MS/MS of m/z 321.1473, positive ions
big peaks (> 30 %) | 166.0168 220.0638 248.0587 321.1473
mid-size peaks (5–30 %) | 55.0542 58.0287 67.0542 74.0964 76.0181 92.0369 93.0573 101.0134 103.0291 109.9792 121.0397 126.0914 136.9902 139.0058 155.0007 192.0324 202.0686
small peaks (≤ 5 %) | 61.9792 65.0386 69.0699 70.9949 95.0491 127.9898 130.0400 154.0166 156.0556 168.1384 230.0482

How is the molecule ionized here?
[M+H]+
Formula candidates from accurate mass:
C16H21ClN4O (-1.1 ppm), C15H25ClO5 (+3.0 ppm), C19H19F3O (+3.8 ppm); 22 CHNOPSFCl formulas within 5 ppm
Chemical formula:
C16H21ClN4O
Proposed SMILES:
CC(C)N(C)C(=O)C1CCN(c2ncc(C#N)cc2Cl)CC1
MS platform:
Orbitrap ID-X, MSn scans merged into one pseudo-MS2
CE:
merged NCE 20/30/40/60
